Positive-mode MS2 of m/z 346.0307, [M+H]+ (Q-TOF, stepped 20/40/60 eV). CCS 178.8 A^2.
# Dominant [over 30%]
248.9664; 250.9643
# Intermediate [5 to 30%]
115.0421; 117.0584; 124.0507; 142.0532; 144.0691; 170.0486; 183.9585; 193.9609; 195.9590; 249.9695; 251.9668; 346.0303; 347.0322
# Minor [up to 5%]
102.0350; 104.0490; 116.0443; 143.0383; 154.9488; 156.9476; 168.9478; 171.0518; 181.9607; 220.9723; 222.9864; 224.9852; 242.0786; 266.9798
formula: C14H12BrN5O
fragments: 248.9664 C10H6BrN2O+; 170.0486 C8H4N5+; 142.0532 C9H6N2+
smiles: Cn1nccc1NC(=O)c1cn(-c2ccc(Br)cc2)cn1
